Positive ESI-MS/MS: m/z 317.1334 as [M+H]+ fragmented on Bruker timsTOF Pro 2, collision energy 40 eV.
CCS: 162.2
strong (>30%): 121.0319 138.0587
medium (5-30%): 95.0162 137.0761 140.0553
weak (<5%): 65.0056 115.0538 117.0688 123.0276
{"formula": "C14H21FN2O3S", "fragments": "138.0587 C4H12NO2S+; 137.0761 C9H10F+; 121.0319 C4H9O2S+; 117.0688 C9H9+; 95.0162 C2H7O2S+", "smiles": "Cc1cc(F)ccc1CCNC(=O)NC(C)CS(C)(=O)=O", "name": "1-[2-(4-fluoro-2-methylphenyl)ethyl]-3-(1-methanesulfonylpropan-2-yl)urea"}
